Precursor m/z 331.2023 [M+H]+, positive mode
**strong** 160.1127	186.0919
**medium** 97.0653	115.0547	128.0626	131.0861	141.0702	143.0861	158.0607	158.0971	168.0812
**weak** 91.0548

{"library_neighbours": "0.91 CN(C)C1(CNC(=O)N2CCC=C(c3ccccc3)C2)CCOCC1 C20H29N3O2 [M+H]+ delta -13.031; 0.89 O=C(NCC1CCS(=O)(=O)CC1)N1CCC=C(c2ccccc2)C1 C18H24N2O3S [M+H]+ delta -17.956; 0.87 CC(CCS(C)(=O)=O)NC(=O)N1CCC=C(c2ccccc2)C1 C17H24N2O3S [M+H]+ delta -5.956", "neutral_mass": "330.1943", "formula": "C19H26N2O3", "fragments": "186.0919 C12H12NO+; 168.0812 C12H10N+; 160.1127 C11H14N+; 158.0607 C10H8NO+; 143.0861 C11H11+; 131.0861 C10H11+; 128.0626 C10H8+; 97.0653 C6H9O+", "groups": "methoxy, urea, benzene ring", "smiles": "C1C(c2ccccc2)=CCCN1C(=O)NCC1(OC)CCOCC1", "instrument": "Bruker timsTOF Pro 2", "collision_energy": "40 eV", "ccs": "186.1"}
